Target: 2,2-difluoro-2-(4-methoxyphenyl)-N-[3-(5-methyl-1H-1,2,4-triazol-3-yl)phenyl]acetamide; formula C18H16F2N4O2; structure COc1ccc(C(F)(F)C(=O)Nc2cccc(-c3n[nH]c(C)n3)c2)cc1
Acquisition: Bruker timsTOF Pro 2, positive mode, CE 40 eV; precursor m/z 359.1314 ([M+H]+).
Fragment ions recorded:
158.072	215	C9H8N3+
185.083	639	C10H9N4+
201.078	396	C10H9N4O+
235.081	92	C11H9F2N4+
248.104	151
275.092	94
276.100	196
279.104	121	C16H12FN4+
288.101	96
291.125	999	C17H15N4O+
311.130	101	C17H16FN4O+
319.119	279	C18H15N4O2+
CCS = 195.9
